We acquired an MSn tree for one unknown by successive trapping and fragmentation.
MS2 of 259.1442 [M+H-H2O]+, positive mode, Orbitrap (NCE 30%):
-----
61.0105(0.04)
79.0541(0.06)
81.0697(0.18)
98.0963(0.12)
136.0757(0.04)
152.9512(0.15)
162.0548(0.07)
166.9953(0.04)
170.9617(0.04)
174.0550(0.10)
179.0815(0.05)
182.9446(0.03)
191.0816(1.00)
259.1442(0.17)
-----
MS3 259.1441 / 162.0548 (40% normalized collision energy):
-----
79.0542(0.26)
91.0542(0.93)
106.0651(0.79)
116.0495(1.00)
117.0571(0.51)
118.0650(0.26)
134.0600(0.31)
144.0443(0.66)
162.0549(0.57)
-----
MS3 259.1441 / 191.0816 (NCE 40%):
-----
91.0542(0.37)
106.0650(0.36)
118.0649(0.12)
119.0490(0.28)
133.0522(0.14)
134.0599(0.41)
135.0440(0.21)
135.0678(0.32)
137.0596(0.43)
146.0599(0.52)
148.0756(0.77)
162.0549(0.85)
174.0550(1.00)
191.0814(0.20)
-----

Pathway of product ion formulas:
C15H19N2O2+, minus C6H11N gives C9H8NO2+
C15H19N2O2+, minus C5H8 gives C10H11N2O2+
1. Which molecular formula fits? C15H20N2O3
2. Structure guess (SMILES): O=C(NCCC1(O)CCC1)Nc1cccc2c1CCO2
